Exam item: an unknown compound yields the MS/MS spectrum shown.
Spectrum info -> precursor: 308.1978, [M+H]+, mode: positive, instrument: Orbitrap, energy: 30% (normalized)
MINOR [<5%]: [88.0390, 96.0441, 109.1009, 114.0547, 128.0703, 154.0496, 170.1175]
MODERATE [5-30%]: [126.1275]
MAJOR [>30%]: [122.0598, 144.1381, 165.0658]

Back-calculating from [M+H]+, 308.1978 - 1.0073 yields a neutral mass of 307.1905 Da.
5 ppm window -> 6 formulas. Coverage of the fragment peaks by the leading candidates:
C13H26FN3O4 -0.7 ppm, 28%
C9H25N9OS +0.8 ppm, 74%
C14H30NO4P -2.3 ppm, 28%
C15H30ClNO3 -2.9 ppm, 25%
C16H25N3O3 +3.0 ppm, 100%
C9H25N9OS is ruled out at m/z 114.0547, a fragment that C16H25N3O3 explains as C5H8NO2+.
In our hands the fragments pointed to C16H25N3O3: +3.0 ppm, RDBE 6.
Main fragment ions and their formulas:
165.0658 C8H9N2O2+, loss of C8H17NO
144.1381 C8H18NO+, loss of C8H8N2O2
126.1275 C8H16N+, loss of C8H10N2O3
122.0598 C7H8NO+, loss of C9H18N2O2
Substructures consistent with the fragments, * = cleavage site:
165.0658 *C(=O)NCc1ccc(OC)cn1
144.1381 *N1CCC(O)CC(C)(C)C1
126.1275 *C1CCN(*)CC(C)(C)C1
122.0598 *Cc1ccc(OC)cn1
Best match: COc1ccc(CNC(=O)N2CCC(O)CC(C)(C)C2)nc1 [C16H25N3O3]
